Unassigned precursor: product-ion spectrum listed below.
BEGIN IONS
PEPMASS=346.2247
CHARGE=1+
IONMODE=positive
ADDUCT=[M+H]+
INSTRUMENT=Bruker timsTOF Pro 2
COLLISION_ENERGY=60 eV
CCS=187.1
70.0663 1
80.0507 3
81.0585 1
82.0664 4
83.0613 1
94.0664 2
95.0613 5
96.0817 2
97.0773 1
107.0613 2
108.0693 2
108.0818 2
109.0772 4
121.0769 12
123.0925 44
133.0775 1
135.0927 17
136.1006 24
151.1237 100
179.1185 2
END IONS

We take [M+H]+, so the intact neutral weighs 346.2247 - 1.0073 = 345.2174 Da.
Elemental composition C18H27N5O2 (+2.7 ppm, RDBE 8), picked from 18 formulas within 10 ppm.
Going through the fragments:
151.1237 C9H15N2+, loss of C9H13N3O2
136.1006 C8H12N2+, loss of C10H16N3O2
135.0927 C8H11N2+, loss of C10H17N3O2
123.0925 C7H11N2+, loss of C11H17N3O2
121.0769 C7H9N2+, loss of C11H19N3O2
109.0772 C6H9N2+, loss of C12H19N3O2
95.0613 C5H7N2+, loss of C13H21N3O2
82.0664 C5H8N+, loss of C13H20N4O2
Each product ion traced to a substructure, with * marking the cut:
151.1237 *Cc1c(CC)nn(C)c1CC
136.1006 *c1c(CC)nn(C)c1CC
135.0927 *c1c(CC)nn(C)c1CC
95.0613 *C(*)c1cnn(C)c1
Note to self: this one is CCc1nn(C)c(CC)c1CC(=O)NC1CCOC1c1cnn(C)c1, C18H27N5O2.
